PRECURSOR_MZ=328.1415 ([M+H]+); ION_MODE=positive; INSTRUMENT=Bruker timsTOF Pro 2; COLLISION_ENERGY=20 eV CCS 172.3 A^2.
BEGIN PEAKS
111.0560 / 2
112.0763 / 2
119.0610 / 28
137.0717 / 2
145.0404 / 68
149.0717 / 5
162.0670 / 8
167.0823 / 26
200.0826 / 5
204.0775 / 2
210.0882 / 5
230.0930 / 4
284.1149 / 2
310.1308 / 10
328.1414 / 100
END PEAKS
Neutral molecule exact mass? 327.1331. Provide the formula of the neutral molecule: C16H17N5O3. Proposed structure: n12ccccc1cnc2C(=O)NC1COCC1Oc1cnn(C)c1. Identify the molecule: N-[(3S,4S)-4-[(1-methyl-1H-pyrazol-4-yl)oxy]oxolan-3-yl]imidazo[1,5-a]pyridine-3-carboxamide.
